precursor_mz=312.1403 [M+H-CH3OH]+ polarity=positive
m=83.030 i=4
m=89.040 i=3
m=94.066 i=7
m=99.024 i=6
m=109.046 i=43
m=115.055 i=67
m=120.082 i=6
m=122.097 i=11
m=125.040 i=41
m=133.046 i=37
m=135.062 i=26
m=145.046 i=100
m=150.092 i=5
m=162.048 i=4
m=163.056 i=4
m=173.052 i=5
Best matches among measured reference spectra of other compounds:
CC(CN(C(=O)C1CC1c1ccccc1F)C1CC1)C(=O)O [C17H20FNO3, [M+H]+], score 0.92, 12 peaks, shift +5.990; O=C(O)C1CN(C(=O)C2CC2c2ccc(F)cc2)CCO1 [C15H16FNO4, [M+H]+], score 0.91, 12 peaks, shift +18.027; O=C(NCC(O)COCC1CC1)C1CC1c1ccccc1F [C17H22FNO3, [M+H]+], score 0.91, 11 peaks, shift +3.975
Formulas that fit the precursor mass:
C11H25N3O9 (+0.5 ppm), C20H22FNO3 (+2.5 ppm), C14H24F3NO5 (-4.1 ppm); 45 CHNOPSFCl formulas within 10 ppm
Assigned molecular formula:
C20H22FNO3
Which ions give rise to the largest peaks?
163.056 C10H8FO+, 145.046 C10H6F+, 135.062 C9H8F+, 133.046 C9H6F+, 109.046 C7H6F+
Notable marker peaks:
109.046 = fluorobenzyl
Write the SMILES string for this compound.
COCc1ccc(C2CCCN2C(=O)C2CC2c2ccc(F)cc2)o1
Instrument:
Bruker timsTOF Pro 2
Which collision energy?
60 eV
Collision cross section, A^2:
175.0
